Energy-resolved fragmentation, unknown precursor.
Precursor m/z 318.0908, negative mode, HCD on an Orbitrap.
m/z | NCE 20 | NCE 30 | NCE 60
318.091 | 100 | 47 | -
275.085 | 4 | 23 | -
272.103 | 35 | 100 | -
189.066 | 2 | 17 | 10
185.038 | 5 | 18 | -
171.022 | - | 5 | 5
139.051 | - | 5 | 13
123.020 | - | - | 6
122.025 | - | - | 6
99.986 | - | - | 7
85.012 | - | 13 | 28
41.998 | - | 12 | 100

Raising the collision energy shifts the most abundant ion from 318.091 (C15H16N3O3S-) to 41.998 (CNO-).
adduct	[M-H]-
fragments	275.085 C14H15N2O2S-, 272.103 C14H14N3O3-, 189.066 C10H9N2O2-, 185.038 C7H9N2O2S-, 139.051 C6H7N2O2-, 85.012 C4H5S-, 41.998 CNO-
formula	C15H17N3O3S
smiles	O=C(CN1C(=O)NC2(CCSC2)C1=O)NCc1ccccc1
